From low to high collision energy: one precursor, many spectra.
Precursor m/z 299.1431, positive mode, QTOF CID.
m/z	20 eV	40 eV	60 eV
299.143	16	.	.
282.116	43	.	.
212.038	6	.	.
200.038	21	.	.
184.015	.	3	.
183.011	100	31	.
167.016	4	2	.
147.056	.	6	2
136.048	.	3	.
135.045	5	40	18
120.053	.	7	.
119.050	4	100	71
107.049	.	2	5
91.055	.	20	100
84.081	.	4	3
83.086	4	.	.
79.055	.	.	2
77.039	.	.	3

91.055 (C7H7+) becomes the base peak at high energy, while 183.011 (C8H7O3S+) holds that role at low energy.
{"adduct": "[M+H]+", "fragments": "282.116 C14H20NO3S+; 200.038 C8H10NO3S+; 183.011 C8H7O3S+; 119.050 C8H7O+; 91.055 C7H7+", "formula": "C14H22N2O3S", "smiles": "CCC(N)(CC)CNS(=O)(=O)c1ccc2c(c1)CCO2", "name": "N-(2-amino-2-ethylbutyl)-2,3-dihydro-1-benzofuran-5-sulfonamide"}
